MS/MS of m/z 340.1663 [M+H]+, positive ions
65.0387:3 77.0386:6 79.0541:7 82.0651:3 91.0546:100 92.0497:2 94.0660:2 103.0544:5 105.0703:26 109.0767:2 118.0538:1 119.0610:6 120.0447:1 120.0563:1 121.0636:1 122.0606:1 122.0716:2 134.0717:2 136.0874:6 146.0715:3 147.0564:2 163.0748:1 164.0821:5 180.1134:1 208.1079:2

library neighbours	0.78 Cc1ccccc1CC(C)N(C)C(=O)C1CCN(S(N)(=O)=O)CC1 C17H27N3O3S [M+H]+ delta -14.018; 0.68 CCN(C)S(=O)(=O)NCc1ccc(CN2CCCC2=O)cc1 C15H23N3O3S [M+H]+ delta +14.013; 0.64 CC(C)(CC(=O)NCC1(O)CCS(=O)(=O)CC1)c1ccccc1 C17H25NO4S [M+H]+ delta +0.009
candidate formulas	C12H27ClN5O2P (-0.2 ppm), C19H21N3O3 (+2.2 ppm), C14H22ClN7O (+4.7 ppm), C14H27F2N3S2 (-7.1 ppm); 44 CHNOPSFCl formulas within 10 ppm
formula	C19H21N3O3
groups	amide; alcohol; benzene ring; furan; pyrazole
smiles	Cc1occc1-c1cc(NC(=O)CCc2ccccc2)n(CCO)n1
instrument	Bruker timsTOF Pro 2
collision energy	60 eV
ccs	174.7
